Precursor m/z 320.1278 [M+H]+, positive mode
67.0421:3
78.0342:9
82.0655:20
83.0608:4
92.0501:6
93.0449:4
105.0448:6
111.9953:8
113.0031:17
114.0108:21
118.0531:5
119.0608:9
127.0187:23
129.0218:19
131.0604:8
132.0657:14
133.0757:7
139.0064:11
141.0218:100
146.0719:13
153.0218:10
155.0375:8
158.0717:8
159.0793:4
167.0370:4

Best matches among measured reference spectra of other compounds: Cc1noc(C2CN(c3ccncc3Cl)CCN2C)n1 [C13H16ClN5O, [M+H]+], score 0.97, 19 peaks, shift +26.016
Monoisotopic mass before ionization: 319.1200
Formulas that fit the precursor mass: C12H21N3O5S (+1.0 ppm), C11H19FN5O3P (-1.3 ppm), C15H18ClN5O (+1.7 ppm), C12H19ClFN5O2 (-1.9 ppm), C10H18ClF4N5 (+5.8 ppm); 49 CHNOPSFCl formulas within 10 ppm
What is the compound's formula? C15H18ClN5O
2D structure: CN1CCN(c2ccncc2Cl)CC1c1nc(C2CC2)no1
Instrument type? Bruker timsTOF Pro 2
CE: 60 eV
CCS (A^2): 171.3
